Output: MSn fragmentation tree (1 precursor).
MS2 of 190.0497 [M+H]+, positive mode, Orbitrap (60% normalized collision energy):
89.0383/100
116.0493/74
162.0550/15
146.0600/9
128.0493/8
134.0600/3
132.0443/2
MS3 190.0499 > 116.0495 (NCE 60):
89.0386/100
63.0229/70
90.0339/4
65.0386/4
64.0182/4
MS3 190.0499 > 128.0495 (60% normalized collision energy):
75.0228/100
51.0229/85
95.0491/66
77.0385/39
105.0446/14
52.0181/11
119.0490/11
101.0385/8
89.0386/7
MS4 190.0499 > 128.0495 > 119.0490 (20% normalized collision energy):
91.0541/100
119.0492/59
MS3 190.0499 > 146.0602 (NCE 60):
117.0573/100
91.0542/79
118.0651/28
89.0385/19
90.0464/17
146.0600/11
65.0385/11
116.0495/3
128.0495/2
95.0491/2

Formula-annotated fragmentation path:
C10H8NO3+ -(C2H2O3)-> C8H6N+
C10H8NO3+ -(CH2O3)-> C9H6N+
C10H8NO3+ -(CO2)-> C9H8NO+
1. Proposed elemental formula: C10H7NO3
2. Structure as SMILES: O=C(O)c1ncc2ccccc2c1O
